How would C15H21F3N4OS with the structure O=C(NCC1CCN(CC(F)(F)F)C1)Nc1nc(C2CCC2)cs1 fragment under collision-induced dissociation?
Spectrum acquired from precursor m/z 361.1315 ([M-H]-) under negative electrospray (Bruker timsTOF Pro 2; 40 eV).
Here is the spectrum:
above 30% of base peak: 125.0183	153.0497 | 5-30%: 139.0568	150.0672	182.0624	250.1255 | below 5%: 97.9944	119.0612
Collision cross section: 186.3
